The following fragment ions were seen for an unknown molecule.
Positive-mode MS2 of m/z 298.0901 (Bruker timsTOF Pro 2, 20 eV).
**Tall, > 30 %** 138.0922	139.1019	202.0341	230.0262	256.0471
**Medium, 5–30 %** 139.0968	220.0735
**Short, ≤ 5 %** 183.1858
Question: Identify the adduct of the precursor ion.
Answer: [M+H-CH3OH]+
Question: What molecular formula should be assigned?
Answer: C15H20FNO4S
Question: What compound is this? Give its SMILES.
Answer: COC1CCC2OCCN(S(=O)(=O)c3ccccc3F)C2C1
Question: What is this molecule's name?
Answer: 4-(2-fluorobenzenesulfonyl)-6-methoxy-octahydro-2H-1,4-benzoxazine
